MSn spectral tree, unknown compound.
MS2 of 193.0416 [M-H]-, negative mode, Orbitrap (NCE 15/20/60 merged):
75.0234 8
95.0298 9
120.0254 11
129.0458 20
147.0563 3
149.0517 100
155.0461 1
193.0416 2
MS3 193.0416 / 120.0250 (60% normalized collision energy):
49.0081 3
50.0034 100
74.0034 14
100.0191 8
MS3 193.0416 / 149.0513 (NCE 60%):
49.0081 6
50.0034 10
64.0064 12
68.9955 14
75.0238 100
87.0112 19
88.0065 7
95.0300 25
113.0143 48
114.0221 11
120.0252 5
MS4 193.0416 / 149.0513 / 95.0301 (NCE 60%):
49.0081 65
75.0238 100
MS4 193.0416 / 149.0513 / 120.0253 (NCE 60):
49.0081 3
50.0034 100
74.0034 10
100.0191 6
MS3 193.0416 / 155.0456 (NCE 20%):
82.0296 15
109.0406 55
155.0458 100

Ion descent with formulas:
C9H6FN2O2-, minus C2H3NO2 gives C7H3FN-
C9H6FN2O2-, minus CO2 gives C8H6FN2-, minus C2H2N2 gives C6H4F-
C9H6FN2O2-, minus CO2 gives C8H6FN2-, minus CH3N gives C7H3FN-
Assigned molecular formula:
C9H7FN2O2
Any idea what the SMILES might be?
Cn1ncc2ccc(F)c(C(=O)O)c21
